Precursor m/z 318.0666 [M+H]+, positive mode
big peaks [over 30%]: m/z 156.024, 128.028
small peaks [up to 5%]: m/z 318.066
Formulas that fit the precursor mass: C7H17Cl2N7OS (+0.3 ppm), C13H11N5O3S (+3.4 ppm), C9H15F3N3O2PS (+5.8 ppm), C10H9F2N5O5 (+6.8 ppm), C16H13FNO3P (-7.5 ppm); 66 CHNOPSFCl formulas within 10 ppm
Which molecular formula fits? C13H11N5O3S
Major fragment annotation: 128.028 C4H6N3S+
In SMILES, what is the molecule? Cn1cnnc1SCc1nc(-c2ccc3c(c2)OCO3)no1
Name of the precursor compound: 3-(1,3-dioxaindan-5-yl)-5-{[(4-methyl-4H-1,2,4-triazol-3-yl)sulfanyl]methyl}-1,2,4-oxadiazole
MS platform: Bruker timsTOF Pro 2
CE: 20/40/60 eV combined
CCS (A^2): 172.0
